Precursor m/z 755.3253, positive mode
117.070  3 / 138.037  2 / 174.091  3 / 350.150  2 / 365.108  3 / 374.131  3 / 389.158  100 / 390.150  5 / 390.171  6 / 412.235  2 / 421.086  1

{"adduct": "[2M+Na]+", "formula": "C20H22N4O3", "fragments": "389.158 C20H22N4NaO3+", "groups": "amide; methoxy; benzene ring; indole; piperidine", "smiles": "COc1ccc2[nH]cc(C3CCN(C(=O)c4cc(C(N)=O)c[nH]4)CC3)c2c1", "instrument": "Bruker timsTOF Pro 2", "collision_energy": "stepped 20/40/60 eV", "ccs": "270.0"}
